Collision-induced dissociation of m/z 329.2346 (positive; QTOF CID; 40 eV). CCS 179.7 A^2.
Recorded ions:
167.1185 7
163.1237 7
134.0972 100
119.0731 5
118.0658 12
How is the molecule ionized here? [M+H]+
Neutral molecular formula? C19H28N4O
Structure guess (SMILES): CCc1cccnc1C(C)NCC1CCCOC1c1ccnn1C
